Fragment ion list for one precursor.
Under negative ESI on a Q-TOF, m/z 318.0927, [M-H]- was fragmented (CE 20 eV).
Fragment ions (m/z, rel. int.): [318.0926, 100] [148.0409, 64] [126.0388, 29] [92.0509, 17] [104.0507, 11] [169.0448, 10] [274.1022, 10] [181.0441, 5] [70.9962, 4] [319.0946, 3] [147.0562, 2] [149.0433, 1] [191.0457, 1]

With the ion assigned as [M-H]-, the free molecule has mass 318.0927 + 1.0073 = 319.1000.
The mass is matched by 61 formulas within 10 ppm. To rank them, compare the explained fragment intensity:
C15H17N3O3S +2.9 ppm, 98%
C9H18N7O2PS +6.1 ppm, 98%
C12H18FN3O4S -0.7 ppm, 92%
Coverage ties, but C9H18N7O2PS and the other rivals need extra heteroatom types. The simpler C15H17N3O3S is right (+2.9 ppm; RDBE 9).
Which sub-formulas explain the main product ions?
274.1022 C14H16N3OS-, loss of carbon dioxide (CO2)
181.0441 C8H9N2OS-, loss of C7H7NO2
169.0448 C7H9N2OS-, loss of C8H7NO2
148.0409 C8H6NO2-, loss of C7H10N2OS
126.0388 C6H8NS-, loss of C9H8N2O3
104.0507 C7H6N-, loss of C8H10N2O3S
92.0509 C6H6N-, loss of C9H10N2O3S
Substructure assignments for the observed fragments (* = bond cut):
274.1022 *C(Cc1ccncc1)NC(=O)c1sc(CC)nc1C
181.0441 *C(*)NC(=O)c1sc(CC)nc1C
169.0448 *NC(=O)c1sc(CC)nc1C
148.0409 *C(Cc1ccncc1)C(=O)O
It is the C15H17N3O3S compound drawn as CCc1nc(C)c(C(=O)NC(Cc2ccncc2)C(=O)O)s1.
